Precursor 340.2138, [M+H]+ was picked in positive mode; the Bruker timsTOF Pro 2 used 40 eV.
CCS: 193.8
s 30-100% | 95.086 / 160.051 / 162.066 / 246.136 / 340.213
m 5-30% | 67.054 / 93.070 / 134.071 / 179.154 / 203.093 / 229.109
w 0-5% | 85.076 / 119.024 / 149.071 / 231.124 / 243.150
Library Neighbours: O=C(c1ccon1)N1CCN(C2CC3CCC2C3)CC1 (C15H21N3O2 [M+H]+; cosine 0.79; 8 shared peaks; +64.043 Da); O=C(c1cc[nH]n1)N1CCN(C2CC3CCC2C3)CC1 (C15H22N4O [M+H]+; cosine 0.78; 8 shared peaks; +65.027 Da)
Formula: C19H25N5O
Precursor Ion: C19H26N5O+
Fragments: 246.136 C12H16N5O+, 229.109 C12H13N4O+, 203.093 C10H11N4O+, 179.154 C11H19N2+, 162.066 C8H8N3O+, 160.051 C8H6N3O+, 95.086 C7H11+, 67.054 C5H7+
Rdbe: 10
Smiles: Cc1nnc2ccc(C(=O)N3CCN(C4CC5CCC4C5)CC3)cn12
